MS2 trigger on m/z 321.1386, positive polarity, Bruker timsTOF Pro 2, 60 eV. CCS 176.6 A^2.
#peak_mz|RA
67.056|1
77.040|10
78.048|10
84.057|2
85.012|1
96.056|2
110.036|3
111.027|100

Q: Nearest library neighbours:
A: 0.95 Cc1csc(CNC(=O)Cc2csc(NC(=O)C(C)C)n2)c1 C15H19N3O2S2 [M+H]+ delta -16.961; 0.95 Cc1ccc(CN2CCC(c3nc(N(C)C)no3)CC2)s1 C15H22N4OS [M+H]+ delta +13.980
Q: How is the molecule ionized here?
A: [M+H]+
Q: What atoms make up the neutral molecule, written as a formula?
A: C15H20N4O2S
Q: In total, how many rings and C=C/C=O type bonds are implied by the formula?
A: 8
Q: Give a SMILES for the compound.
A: Cc1ccc(Cn2nccc2NC(=O)NCC2CCCO2)s1
